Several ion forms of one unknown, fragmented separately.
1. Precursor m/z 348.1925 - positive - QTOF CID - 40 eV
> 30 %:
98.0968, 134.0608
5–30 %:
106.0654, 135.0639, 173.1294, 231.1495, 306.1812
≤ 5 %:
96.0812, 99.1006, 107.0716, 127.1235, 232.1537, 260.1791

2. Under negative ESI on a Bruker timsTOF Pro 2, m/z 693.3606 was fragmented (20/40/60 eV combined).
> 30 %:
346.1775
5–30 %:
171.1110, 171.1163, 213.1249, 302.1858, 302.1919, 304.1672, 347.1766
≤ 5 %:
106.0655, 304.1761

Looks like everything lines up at 347.1852 from 348.1925 as [M+H]+; 347.1839 from 693.3606 as [2M-H]- neutral.
Q: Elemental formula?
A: C18H25N3O4
Q: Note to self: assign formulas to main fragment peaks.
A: from the [2M-H]- precursor, 346.1775 C18H24N3O4-, 304.1672 C16H22N3O3-, 302.1858 C17H24N3O2-, 213.1249 C10H17N2O3-, 106.0655 C7H8N-
Q: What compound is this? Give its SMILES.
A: CC(=O)N(CC(=O)O)C1CCCN(C(=O)Cc2ccc(C)nc2)CC1
